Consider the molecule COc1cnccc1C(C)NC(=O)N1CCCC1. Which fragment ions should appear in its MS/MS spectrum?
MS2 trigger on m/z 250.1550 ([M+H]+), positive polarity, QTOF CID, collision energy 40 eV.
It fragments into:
peak_mz: [179.0823, 164.0588, 95.0372, 136.0768, 121.0410, 110.0608, 136.0637]
rel: [100, 51, 23, 14, 13, 12, 12]
